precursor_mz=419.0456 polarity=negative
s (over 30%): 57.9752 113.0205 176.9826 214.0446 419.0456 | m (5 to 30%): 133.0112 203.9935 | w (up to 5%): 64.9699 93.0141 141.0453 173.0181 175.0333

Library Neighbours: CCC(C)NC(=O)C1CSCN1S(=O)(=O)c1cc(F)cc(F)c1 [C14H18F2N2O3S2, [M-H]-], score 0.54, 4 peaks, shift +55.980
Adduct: [M-H]-
Neutral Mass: 420.0526
Candidate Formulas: C13H19Cl2F5O5 (-0.2 ppm), C18H14F2N4O2S2 (+0.6 ppm), C11H17ClF3N6O2PS (+4.0 ppm), C15H13ClF4N6S (-4.4 ppm); 153 CHNOPSFCl formulas within 5 ppm
Formula: C18H14F2N4O2S2
Fragments: 214.0446 C11H8N3S-; 203.9935 C7H4F2NO2S-; 176.9826 C6H3F2O2S-; 113.0205 C6H3F2-; 64.9699 HO2S-
Smiles: Cc1nn2c(CNS(=O)(=O)c3cc(F)cc(F)c3)c(-c3ccccc3)nc2s1
Name: 3,5-DIFLUORO-N-({2-METHYL-6-PHENYLIMIDAZO[2,1-B][1,3,4]THIADIAZOL-5-YL}METHYL)BENZENE-1-SULFONAMIDE
Instrument: Orbitrap ID-X
Collision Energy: NCE 20/45/60 merged
